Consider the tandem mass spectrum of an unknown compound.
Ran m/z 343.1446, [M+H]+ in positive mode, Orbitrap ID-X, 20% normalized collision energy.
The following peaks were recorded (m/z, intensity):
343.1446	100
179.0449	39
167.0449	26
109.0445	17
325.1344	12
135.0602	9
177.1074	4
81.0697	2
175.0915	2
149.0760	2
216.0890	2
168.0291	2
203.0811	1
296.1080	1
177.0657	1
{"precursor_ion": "C19H20FN2O3+", "formula": "C19H19FN2O3", "groups": "carboxylic acid; amide; benzene ring; pyridine; piperidine; aryl fluoride", "smiles": "O=C(O)c1cccc(C(=O)N2CCCCC2Cc2ccc(F)cc2)n1"}
